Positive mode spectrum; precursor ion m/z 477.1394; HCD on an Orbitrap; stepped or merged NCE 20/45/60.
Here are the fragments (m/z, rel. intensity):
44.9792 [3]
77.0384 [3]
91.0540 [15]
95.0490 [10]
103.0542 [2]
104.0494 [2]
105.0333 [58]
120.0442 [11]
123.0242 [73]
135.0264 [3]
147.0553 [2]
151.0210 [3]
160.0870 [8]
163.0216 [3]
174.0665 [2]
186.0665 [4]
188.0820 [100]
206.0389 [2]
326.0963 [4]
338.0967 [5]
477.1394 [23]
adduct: [M+H]+
formula: C25H21FN4O3S
fragments: 188.0820 C10H10N3O+; 123.0242 C7H4FO+; 120.0442 C7H6NO+; 105.0333 C7H5O+; 91.0540 C7H7+
diagnostic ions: 105.0333 = benzoyl; 77.0384 = phenyl
smiles: COc1ccccc1-n1c(CNC(=O)c2ccccc2F)nnc1SCC(=O)c1ccccc1
